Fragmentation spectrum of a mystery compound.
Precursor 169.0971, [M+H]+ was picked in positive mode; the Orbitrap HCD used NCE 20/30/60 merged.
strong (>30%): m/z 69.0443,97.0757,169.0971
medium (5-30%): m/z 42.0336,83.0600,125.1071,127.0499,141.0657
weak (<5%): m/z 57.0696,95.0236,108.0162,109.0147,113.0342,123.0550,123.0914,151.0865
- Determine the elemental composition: C8H12N2O2
- Compound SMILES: CCc1c(C(=O)O)cnn1CC
